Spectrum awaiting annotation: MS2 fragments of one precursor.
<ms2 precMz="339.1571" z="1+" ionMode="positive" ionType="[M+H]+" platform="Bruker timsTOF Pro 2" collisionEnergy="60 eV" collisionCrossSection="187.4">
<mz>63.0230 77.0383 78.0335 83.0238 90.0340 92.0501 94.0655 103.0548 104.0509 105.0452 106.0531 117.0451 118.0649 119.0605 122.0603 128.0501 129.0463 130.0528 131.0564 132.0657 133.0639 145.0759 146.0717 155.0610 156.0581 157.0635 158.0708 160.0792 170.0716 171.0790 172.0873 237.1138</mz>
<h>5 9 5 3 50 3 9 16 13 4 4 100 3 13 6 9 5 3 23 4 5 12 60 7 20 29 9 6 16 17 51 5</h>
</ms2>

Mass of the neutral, [M+H]+ basis: 339.1571 - 1.0073 = 338.1498 Da
Accurate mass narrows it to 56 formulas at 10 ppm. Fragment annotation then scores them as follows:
C14H19FN6O3 -1.3 ppm, 99%
C17H18N6O2 +2.1 ppm, 99%
C15H23N4O3P -2.8 ppm, 98%
C16H23ClN4O2 -3.3 ppm, 94%
C14H22N6O2S -7.9 ppm, 100%
Result: C17H18N6O2 (+2.1 ppm, RDBE 12). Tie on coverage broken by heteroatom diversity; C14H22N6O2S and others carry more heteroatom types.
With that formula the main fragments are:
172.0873 C10H10N3+, loss of C7H9N3O2
156.0581 C9H6N3+, loss of C8H13N3O2
146.0717 C8H8N3+, loss of C9H11N3O2
117.0451 C7H5N2+, loss of C10H14N4O2
90.0340 C6H4N+, loss of C11H15N5O2
Annotated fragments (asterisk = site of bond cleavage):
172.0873 *C1CN(c2ccc(C#N)c(C)n2)C1
156.0581 *c1nc(N2CC(*)C2)ccc1C#N
117.0451 *c1ccc(C#N)c(C)n1
90.0340 *c1ccc(*)c(C)n1
Annotation: Cc1noc(C2CC(=O)N(C3CN(c4ccc(C#N)c(C)n4)C3)C2)n1, C17H18N6O2
